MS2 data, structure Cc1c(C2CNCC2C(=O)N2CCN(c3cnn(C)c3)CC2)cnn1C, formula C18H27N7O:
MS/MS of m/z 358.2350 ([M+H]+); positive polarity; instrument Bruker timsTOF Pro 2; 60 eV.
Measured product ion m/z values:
TALL [>30%]: 109.0770
MEDIUM [5-30%]: 94.0662,95.0612,97.0771,107.0626,121.0768,123.0928,124.0890,135.0928,138.1039,148.0642,150.1037,163.0874,167.1305
SHORT [<5%]: 80.0506,83.0615
